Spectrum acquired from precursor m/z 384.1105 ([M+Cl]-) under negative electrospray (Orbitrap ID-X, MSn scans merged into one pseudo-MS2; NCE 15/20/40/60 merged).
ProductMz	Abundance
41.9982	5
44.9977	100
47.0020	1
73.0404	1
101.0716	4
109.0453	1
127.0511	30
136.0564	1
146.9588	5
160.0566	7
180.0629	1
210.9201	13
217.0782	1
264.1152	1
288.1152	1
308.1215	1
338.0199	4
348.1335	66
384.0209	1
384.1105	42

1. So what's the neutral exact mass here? 349.1413
2. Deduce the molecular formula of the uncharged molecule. C15H19F4N3O2
3. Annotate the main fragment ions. 348.1335 C15H18F4N3O2-, 160.0566 C10H7FN-, 127.0511 C5H7N2O2-, 101.0716 C4H9N2O-, 41.9982 CNO-
4. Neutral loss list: ClH (hydrogen chloride) to 348.1335
5. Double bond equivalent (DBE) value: 6
6. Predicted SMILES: CCNC(=O)CNC(=O)C(NCC(F)(F)F)c1ccc(F)cc1C
